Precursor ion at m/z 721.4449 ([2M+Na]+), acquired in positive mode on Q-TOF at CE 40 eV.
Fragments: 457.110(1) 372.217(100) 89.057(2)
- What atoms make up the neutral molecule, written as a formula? C18H28FN5O
